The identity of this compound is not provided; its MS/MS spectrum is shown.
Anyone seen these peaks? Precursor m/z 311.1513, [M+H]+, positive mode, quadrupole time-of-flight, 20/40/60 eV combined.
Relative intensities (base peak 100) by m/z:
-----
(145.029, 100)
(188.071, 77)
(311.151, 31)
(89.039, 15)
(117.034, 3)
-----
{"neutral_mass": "310.1430", "precursor_ion": "C17H19N4O2+", "fragments": "188.071 C11H10NO2+; 145.029 C9H5O2+; 117.034 C8H5O+; 89.039 C7H5+", "formula": "C17H18N4O2", "rdbe": "11", "groups": "amide, secondary amine, benzene ring, piperazine, furan, pyrazole", "smiles": "Cn1cc(C2CNCCN2C(=O)c2coc3ccccc23)cn1"}
